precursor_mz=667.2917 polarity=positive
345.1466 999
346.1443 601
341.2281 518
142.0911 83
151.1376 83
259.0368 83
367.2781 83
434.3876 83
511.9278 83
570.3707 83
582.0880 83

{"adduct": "[2M+Na]+", "neutral_mass": "322.1504", "formula": "C14H21F3N2O3", "smiles": "O=C(COCC(F)(F)F)N1CCCC(N2CCCCC2=O)C1", "instrument": "Bruker timsTOF Pro 2", "collision_energy": "40 eV", "ccs": "235.4"}
